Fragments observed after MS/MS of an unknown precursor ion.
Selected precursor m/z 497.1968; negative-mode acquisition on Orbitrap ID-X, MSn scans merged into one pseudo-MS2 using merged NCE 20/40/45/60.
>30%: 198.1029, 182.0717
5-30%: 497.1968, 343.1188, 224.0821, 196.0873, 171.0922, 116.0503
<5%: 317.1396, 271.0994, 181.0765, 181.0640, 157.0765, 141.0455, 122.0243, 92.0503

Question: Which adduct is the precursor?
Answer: [M-H]-
Question: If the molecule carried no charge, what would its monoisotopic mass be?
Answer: 498.2056
Question: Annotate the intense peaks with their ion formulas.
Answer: 343.1188 C20H15N4O2-, 224.0821 C13H10N3O-, 198.1029 C12H12N3-, 196.0873 C12H10N3-, 182.0717 C11H8N3-, 171.0922 C11H11N2-, 157.0765 C10H9N2-, 116.0503 C8H6N-
Question: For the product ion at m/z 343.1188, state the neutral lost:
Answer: C12H10
Question: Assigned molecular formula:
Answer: C32H26N4O2
Question: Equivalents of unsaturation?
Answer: 22
Question: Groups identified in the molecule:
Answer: amide; benzene ring; imidazole
Question: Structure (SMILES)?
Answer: Cc1nc2c([nH]1)CCN(C(=O)c1ccc(NC(=O)c3ccccc3-c3ccccc3)cc1)c1ccccc1-2
Question: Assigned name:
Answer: Conivaptan
